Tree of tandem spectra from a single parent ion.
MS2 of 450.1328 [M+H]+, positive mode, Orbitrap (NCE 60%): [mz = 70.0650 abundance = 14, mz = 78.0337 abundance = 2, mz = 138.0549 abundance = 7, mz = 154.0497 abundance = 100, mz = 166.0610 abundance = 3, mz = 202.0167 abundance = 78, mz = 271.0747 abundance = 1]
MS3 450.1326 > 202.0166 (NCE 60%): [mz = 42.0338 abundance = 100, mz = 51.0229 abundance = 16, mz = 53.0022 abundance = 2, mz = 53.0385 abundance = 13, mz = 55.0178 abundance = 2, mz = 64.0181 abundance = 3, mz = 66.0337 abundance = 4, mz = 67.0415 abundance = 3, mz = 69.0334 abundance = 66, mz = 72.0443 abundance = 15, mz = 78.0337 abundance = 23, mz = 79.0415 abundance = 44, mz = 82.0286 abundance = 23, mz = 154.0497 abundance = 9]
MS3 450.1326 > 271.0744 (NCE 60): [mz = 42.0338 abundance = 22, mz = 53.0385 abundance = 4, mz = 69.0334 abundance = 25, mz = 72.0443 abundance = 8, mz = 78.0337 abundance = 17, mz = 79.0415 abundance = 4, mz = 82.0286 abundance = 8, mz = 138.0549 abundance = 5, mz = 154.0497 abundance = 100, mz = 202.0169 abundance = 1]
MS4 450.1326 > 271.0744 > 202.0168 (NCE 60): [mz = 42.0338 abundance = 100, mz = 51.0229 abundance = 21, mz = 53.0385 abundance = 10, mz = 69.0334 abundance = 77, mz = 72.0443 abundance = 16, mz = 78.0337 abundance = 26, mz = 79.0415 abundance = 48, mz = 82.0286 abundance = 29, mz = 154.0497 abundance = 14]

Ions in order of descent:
C20H24N3O7S+ -(C13H16N2O3)-> C7H8NO4S+
C20H24N3O7S+ -(C9H9NO3)-> C11H15N2O4S+ -(C4H7N)-> C7H8NO4S+
formula: C20H23N3O7S
smiles: N(C(=O)C1CCCN1S(=O)(=O)c1cc(C(=O)OC)n(C)c1)c1ccc2c(c1)OCCO2
